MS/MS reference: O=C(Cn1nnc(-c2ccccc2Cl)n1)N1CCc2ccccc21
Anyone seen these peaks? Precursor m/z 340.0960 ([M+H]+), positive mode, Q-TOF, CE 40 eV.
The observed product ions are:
Peak m/z,rel_int,assignment
91.0552,0.02,C7H7+
105.0710,0.07,C8H9+
115.0553,0.04,
117.0581,0.13,C8H7N+
118.0655,0.09,C8H8N+
130.0660,0.03,C9H8N+
131.0733,0.02,C9H9N+
132.0815,1.00,C9H10N+
160.0769,0.13,C10H10NO+
Collision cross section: 181.4
